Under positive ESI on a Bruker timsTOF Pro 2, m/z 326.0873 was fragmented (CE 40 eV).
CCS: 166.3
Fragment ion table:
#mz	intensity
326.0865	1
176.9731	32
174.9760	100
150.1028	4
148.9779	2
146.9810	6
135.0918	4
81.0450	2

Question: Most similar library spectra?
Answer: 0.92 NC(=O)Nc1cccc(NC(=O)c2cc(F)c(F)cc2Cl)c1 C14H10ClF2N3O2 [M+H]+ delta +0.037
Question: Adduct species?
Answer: [M+H]+
Question: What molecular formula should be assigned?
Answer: C15H14ClF2N3O
Question: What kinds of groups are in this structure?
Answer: amide; benzene ring; piperidine; pyrazole; aryl fluoride; aryl chloride
Question: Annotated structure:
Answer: O=C(c1cc(F)c(F)cc1Cl)N1CCCC(c2ccn[nH]2)C1
